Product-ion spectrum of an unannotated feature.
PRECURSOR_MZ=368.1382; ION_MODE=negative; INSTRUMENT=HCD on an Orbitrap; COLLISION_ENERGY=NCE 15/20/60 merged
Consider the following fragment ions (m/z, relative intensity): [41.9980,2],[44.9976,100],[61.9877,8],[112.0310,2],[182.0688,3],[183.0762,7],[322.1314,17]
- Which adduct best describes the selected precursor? [M+HCOO]-
- Monoisotopic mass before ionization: 323.1394
- What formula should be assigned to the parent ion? C15H19FN5O5-
- Write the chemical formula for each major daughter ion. 322.1314 C14H17FN5O3-
- What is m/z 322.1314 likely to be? C14H17FN5O3-
- Losses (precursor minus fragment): CH2O2 (formic acid from the adduct) to 322.1314
- Write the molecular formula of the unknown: C14H18FN5O3
- What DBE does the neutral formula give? 8
- Detected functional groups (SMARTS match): lactam; urea; piperazine; pyrimidine; aryl fluoride
- Identify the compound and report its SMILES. c1(F)cnc(N2CCN(C(=O)NC3CCOCC3)CC2=O)nc1
- Give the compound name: 4-(5-Fluoropyrimidin-2-yl)-N-(oxan-4-yl)-3-oxopiperazine-1-carboxamide
